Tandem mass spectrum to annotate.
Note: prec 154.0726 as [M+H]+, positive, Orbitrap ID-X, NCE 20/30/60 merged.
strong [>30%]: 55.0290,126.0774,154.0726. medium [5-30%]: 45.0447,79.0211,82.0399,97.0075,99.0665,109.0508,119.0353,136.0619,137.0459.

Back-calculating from [M+H]+, 154.0726 - 1.0073 yields a neutral mass of 153.0653 Da.
Candidate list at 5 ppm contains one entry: C5H7N5O (+1.7 ppm, RDBE 5).
Annotated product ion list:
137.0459 C5H5N4O+, loss of ammonia (H3N)
136.0619 C5H6N5+, loss of water (H2O)
126.0774 C4H8N5+, loss of carbon monoxide (CO)
119.0353 C5H3N4+, loss of H5NO
109.0508 C4H5N4+, loss of formamide (or NH3 + CO) (CH3NO)
Product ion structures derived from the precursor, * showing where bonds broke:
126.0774 *Nc1c(N)ncnc1N
109.0508 *c1c(N)ncnc1N
What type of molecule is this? Diazines / Pyrimidines and pyrimidine derivatives
Structure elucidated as Nc1ncnc(N)c1NC=O; its formula is C5H7N5O.
